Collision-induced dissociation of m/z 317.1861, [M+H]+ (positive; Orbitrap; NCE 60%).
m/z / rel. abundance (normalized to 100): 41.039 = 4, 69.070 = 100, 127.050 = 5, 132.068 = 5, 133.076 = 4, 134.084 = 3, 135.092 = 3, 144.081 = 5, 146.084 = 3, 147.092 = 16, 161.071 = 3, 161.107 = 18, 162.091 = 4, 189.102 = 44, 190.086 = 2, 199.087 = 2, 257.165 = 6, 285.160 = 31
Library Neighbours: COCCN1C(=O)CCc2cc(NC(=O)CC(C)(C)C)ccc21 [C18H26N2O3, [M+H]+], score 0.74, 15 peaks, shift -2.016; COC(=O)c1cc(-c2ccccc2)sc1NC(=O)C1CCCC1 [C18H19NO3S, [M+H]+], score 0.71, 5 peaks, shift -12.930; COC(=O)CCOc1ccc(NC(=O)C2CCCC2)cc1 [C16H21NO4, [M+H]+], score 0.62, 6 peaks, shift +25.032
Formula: C18H24N2O3
Fragments: 285.160 C17H21N2O2+; 257.165 C16H21N2O+; 189.102 C11H13N2O+; 161.107 C10H13N2+; 147.092 C9H11N2+; 144.081 C10H10N+; 132.068 C8H8N2+; 69.070 C5H9+
Groups: amide; lactam; methoxy; benzene ring
Smiles: C1CCCC1C(=O)Nc1ccc2c(c1)CCC(=O)N2CCOC
Name: N-[1-(2-METHOXYETHYL)-2-OXO-1,2,3,4-TETRAHYDROQUINOLIN-6-YL]CYCLOPENTANECARBOXAMIDE
